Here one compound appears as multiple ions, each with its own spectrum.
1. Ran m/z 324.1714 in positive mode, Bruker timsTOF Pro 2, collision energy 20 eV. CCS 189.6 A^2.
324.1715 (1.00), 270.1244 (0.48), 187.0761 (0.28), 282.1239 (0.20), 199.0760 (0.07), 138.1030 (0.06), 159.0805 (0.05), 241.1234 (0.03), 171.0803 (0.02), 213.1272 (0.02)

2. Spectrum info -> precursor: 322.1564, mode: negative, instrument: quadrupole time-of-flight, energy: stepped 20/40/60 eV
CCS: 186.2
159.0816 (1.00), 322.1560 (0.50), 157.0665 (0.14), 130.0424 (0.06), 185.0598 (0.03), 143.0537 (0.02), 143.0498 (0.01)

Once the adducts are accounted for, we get 323.1641 from 324.1714 as [M+H]+, 323.1637 from 322.1564 as [M-H]-.
Determine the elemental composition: C19H21N3O2. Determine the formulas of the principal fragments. from the [M+H]+ precursor, 282.1239 C16H16N3O2+; 270.1244 C15H16N3O2+; 187.0761 C12H11O2+; 159.0805 C11H11O+; 138.1030 C7H12N3+. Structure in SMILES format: O=C(Nc1cnn(CC2CC2)c1)C1CC12CCOc1ccccc12.
